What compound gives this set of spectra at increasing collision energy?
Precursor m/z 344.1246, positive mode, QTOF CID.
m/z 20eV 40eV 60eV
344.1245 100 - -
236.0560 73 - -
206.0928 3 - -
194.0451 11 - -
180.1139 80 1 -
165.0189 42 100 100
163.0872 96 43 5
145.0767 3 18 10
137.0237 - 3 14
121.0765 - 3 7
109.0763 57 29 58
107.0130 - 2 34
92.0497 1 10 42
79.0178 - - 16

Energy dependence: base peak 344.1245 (C17H18N3O5+) at low CE -> 165.0189 (C8H5O4+) at high CE.
{"adduct": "[M+H]+", "fragments": "236.0560 C11H10NO5+, 194.0451 C9H8NO4+, 180.1139 C9H14N3O+, 165.0189 C8H5O4+, 163.0872 C9H11N2O+, 145.0767 C9H9N2+, 137.0237 C7H5O3+, 109.0763 C6H9N2+", "formula": "C17H17N3O5", "smiles": "c12cc(O)c(C(=O)NCCC(=O)Nc3cccc(C)n3)cc1OCO2"}
